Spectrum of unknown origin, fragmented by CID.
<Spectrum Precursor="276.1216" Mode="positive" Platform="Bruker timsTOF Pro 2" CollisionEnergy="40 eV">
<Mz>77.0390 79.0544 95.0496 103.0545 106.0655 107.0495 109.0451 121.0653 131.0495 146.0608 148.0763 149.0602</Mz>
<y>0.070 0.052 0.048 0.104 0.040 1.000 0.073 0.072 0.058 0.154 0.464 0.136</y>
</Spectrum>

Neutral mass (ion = [M+H]+): 276.1216 - 1.0073 = 275.1143 Da.
Elemental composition C13H16F3NO2 (+3.7 ppm, RDBE 5), picked from 21 formulas within 10 ppm.
Peak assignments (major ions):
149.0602 C9H9O2+, loss of C4H8F3N
121.0653 C8H9O+, loss of C5H8F3NO
107.0495 C7H7O+, loss of C6H10F3NO
103.0545 C8H7+, loss of C5H10F3NO2
77.0390 C6H5+, loss of C7H12F3NO2; phenyl
Which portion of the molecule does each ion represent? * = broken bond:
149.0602 *Oc1ccccc1CCC(*)=O
121.0653 *CCc1ccccc1O*
107.0495 *Cc1ccccc1O*
103.0545 *CCc1ccccc1*
This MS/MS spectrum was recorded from CC(C)NC(=O)CCc1ccccc1OC(F)(F)F, which has the formula C13H16F3NO2.
